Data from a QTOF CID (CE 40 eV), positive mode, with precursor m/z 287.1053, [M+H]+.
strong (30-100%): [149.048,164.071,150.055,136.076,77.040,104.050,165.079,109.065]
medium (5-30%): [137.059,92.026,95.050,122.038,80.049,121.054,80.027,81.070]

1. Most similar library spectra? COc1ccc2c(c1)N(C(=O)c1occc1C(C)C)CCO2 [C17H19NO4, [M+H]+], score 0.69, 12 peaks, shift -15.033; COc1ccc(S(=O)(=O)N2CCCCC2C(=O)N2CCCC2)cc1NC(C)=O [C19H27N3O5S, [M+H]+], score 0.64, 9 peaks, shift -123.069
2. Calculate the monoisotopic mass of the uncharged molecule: 286.0987
3. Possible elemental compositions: C10H20F2N2OS2 (-1.7 ppm), C12H18N2O4S (-2.5 ppm), C12H24ClFS2 (-4.1 ppm), C12H15FN2O5 (+5.3 ppm); 41 CHNOPSFCl formulas within 10 ppm
4. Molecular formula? C12H18N2O4S
5. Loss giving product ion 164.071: C3H9NO2S
6. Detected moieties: methoxy, aniline nitrogen, sulfonamide, benzene ring
7. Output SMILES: C1COc2ccc(OC)cc2N1S(=O)(=O)N(C)CC
8. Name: N-ethyl-6-methoxy-N-methyl-3,4-dihydro-2H-1,4-benzoxazine-4-sulfonamide
